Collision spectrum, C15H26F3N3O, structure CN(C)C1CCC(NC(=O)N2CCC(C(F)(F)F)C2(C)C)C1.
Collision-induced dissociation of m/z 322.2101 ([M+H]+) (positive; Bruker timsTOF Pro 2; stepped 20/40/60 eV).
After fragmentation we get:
strong (>30%): 152.0691 155.1189 322.2123
medium (5-30%): 128.0878 132.0628 211.1062
weak (<5%): 109.0453 111.0610 112.1128 131.0675 277.1532
